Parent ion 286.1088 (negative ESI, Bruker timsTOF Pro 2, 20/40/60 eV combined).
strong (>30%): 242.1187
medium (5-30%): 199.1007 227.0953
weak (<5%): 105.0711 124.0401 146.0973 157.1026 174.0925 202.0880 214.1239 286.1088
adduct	[M-H]-
neutral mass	287.1158
formula	C16H17NO4
smiles	Cc1ccc(C)c(CN(C)C(=O)c2cc(C(=O)O)co2)c1
name	5-{[(2,5-dimethylphenyl)methyl](methyl)carbamoyl}furan-3-carboxylic acid
